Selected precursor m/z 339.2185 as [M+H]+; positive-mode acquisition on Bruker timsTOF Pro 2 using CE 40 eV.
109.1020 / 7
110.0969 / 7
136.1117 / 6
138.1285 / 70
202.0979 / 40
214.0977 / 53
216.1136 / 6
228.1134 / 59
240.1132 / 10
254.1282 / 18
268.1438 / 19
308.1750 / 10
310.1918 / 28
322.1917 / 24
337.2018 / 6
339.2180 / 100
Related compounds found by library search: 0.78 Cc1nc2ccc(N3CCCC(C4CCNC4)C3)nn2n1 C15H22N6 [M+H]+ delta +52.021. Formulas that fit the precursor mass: C20H26N4O (+1.7 ppm), C17H27FN4O2 (-1.7 ppm), C10H24F2N10O (+2.8 ppm), C10H27FN10S (-3.7 ppm), C16H34O5S (-4.4 ppm); 25 CHNOPSFCl formulas within 10 ppm. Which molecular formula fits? C20H26N4O. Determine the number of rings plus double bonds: 10. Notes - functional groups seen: methoxy; secondary amine; benzene ring; piperidine; pyrrolidine; pyrimidine. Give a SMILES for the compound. COc1ccc(-c2ccnc(N3CCCC(C4CCNC4)C3)n2)cc1.
